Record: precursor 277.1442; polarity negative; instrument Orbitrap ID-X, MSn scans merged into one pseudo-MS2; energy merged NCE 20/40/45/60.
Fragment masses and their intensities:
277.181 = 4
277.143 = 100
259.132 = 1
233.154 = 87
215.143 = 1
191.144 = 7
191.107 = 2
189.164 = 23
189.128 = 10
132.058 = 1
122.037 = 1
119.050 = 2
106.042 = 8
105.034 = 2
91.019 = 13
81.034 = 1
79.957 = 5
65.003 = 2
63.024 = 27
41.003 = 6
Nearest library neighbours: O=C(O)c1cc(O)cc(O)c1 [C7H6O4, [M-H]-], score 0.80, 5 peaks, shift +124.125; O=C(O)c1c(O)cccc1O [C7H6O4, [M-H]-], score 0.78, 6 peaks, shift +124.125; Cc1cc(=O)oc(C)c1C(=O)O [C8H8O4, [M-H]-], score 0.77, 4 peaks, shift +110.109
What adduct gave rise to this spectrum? [M-H]-
Neutral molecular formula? C16H22O4
Can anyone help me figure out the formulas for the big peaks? 233.154 C15H21O2-
rdbe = 6
Class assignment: Phenylpropanoids and polyketides > Macrolides and analogues
Identify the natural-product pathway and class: Polyketides > Macrolides
Which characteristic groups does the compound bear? lactone; phenol; benzene ring; long alkyl chain
Name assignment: de-O-methyllasiodiplodin
Enter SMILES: CC1CCCCCCCc2cc(O)cc(O)c2C(=O)O1
